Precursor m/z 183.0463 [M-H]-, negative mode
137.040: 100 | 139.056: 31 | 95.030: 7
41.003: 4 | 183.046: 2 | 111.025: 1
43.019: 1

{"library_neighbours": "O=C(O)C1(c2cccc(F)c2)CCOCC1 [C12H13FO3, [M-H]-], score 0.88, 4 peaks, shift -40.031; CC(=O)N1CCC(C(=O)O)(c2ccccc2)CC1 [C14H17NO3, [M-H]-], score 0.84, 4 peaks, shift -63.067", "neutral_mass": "184.0536", "candidate_formulas": "C9H9FO3 (0.0 ppm), C6H14Cl2N2 (+0.9 ppm), C5H8N6S (+2.5 ppm), C4H10ClFN4O (+4.7 ppm); 5 CHNOPSFCl formulas within 5 ppm", "formula": "C9H9FO3", "fragments": "139.056 C8H8FO-; 137.040 C8H6FO-; 95.030 C6H4F-", "groups": "carboxylic acid; alcohol; benzene ring; aryl fluoride", "smiles": "CC(O)(C(=O)O)c1ccc(F)cc1", "instrument": "Orbitrap ID-X", "collision_energy": "30% (normalized)"}
